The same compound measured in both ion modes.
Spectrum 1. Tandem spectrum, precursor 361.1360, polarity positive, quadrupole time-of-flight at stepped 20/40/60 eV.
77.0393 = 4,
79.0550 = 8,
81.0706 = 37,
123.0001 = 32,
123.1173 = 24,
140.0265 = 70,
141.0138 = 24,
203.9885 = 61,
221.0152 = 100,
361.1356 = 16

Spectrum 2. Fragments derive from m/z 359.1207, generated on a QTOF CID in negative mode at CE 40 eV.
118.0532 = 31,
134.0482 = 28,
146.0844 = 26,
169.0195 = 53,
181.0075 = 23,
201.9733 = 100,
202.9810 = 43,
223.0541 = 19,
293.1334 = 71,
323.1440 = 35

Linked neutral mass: 360.1287 from 361.1360 as [M+H]+; 360.1280 from 359.1207 as [M-H]-
- Chemical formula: C16H25ClN2O3S
- For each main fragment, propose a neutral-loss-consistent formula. from the [M-H]- precursor, 323.1440 C16H23N2O3S-; 293.1334 C15H21N2O2S-; 223.0541 C10H11N2O2S-; 201.9733 C7H5ClNO2S-; 181.0075 C7H5N2O2S-
- Any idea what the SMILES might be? CC(CO)(NCc1ccc(S(N)(=O)=O)c(Cl)c1)C1CCCCC1
